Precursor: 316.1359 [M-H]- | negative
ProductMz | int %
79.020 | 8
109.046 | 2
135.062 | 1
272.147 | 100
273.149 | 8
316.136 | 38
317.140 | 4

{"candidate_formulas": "C18H20FNO3 (+1.4 ppm), C21H19NO2 (+5.0 ppm), C13H20F5NO2 (+5.5 ppm), C16H17F2N5 (-6.4 ppm), C8H24ClN7O2S (+9.8 ppm); 39 CHNOPSFCl formulas within 10 ppm", "formula": "C18H20FNO3", "fragments": "272.147 C17H19FNO-", "smiles": "o1ccc(C(=O)O)c1CN1CCC(Cc2cccc(F)c2)CC1", "instrument": "Bruker timsTOF Pro 2", "collision_energy": "stepped 20/40/60 eV", "ccs": "182.6"}
